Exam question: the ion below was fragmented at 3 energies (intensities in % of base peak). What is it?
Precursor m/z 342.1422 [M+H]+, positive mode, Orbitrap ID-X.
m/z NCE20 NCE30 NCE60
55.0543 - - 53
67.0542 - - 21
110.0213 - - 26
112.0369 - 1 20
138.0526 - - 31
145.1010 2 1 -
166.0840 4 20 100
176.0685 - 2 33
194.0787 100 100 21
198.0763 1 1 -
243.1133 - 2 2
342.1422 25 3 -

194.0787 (C8H11F3NO+) dominates at low energy and 166.0840 (C7H11F3N+) at high energy.
Main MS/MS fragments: 194.0787 C8H11F3NO+, 176.0685 C8H9F3N+, 166.0840 C7H11F3N+, 138.0526 C5H7F3N+, 112.0369 C3H5F3N+, 110.0213 C3H3F3N+, 67.0542 C5H7+, 55.0543 C4H7+. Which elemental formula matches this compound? C16H18F3N3O2. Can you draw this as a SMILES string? O=C1CN(C(=O)C2CCN(CC(F)(F)F)CC2)c2ccccc2N1.
